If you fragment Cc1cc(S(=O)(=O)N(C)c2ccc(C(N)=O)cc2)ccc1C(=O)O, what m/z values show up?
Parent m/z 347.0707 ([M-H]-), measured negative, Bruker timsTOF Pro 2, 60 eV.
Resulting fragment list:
abundant at m/z 90.0476 [C7H6-], 106.0664 [C7H8N-], 149.0716 [C8H9N2O-].
less abundant at m/z 63.9627 [O2S-], 91.0551 [C7H7-], 104.0379 [C6H4N2-], 105.0583 [C7H7N-], 131.0607 [C8H7N2-], 134.0359 [C8H6O2-], 154.0084 [C7H6O2S-], 155.0159 [C7H7O2S-], 170.0292 [C7H8NO2S-].
CCS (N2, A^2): 169.7
